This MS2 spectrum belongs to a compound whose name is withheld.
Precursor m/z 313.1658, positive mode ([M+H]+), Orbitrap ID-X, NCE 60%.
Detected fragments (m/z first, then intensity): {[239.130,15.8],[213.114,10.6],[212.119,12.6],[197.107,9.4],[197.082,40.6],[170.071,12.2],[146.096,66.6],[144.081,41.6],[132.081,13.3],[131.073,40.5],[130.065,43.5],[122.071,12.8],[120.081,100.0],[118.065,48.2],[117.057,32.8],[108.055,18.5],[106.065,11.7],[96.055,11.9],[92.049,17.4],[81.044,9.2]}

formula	C17H20N4O2
smiles	CCOC(=O)c1nccc(N2CCCC(c3ccncc3)C2)n1
